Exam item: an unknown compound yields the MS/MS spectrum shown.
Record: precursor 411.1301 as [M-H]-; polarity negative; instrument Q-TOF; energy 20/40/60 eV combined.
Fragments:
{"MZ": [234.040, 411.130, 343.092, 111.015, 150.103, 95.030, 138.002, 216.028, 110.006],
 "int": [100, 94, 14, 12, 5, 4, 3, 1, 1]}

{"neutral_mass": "412.1369", "fragments": "343.092 C18H16FN2O2S-; 234.040 C12H9FNOS-; 150.103 C8H12N3-", "formula": "C21H21FN4O2S", "rdbe": "13", "smiles": "c1cc(F)cc(C(=O)Nc2cc(C)c(C(=O)N3CCCCC3c3ncc[nH]3)s2)c1"}
